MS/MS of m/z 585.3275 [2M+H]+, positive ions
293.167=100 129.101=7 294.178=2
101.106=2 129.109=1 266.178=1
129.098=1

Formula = C16H21FN2O2
Groups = amide, lactam, benzene ring, aryl fluoride
Smiles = CCC(C(=O)N1CCCNC(=O)C1C)c1ccc(F)cc1
Instrument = Bruker timsTOF Pro 2
Collision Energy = 20 eV
Ccs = 235.8
